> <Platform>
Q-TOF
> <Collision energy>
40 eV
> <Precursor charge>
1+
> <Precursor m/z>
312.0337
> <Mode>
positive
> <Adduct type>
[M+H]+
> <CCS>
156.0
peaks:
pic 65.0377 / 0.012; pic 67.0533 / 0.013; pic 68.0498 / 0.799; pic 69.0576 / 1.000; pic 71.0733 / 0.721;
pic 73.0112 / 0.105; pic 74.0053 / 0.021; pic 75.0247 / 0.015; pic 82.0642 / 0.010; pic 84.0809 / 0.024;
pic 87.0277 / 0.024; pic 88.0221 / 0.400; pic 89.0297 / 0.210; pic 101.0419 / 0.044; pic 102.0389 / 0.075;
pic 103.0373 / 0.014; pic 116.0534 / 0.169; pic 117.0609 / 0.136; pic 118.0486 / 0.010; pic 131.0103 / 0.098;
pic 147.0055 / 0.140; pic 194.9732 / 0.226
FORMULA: C11H12F3NO2S2
GROUPS: sulfonamide, thioether, benzene ring, aryl fluoride
SMILES: O=S(=O)(c1cc(F)c(F)cc1F)N1CCCSCC1
